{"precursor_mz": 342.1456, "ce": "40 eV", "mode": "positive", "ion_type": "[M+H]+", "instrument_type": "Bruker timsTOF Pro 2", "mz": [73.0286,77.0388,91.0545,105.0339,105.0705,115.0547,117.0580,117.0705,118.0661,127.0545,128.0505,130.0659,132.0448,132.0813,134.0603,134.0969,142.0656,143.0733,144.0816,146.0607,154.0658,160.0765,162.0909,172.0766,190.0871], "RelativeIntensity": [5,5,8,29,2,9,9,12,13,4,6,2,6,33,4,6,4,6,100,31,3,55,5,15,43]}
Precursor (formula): C18H20N3O4+
What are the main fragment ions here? 190.0871 C11H12NO2+; 160.0765 C10H10NO+; 146.0607 C9H8NO+; 144.0816 C10H10N+; 132.0813 C9H10N+
How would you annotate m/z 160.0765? C10H10NO+
If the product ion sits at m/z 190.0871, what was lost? C7H8N2O2
Informative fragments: 105.0339 = benzoyl, 91.0545 = benzyl/tropylium
Top-ranked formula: C18H19N3O4
Degree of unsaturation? 11
Assigned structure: O=C(NCc1ccccc1[N+](=O)[O-])c1ccccc1N1CCOCC1
